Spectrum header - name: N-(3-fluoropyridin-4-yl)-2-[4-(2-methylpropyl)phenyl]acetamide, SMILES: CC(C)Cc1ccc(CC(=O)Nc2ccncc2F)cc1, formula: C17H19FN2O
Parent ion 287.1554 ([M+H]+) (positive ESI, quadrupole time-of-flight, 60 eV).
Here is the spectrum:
86.0412 3
91.0554 2
93.0457 4
96.0255 10
105.0708 8
113.0517 100
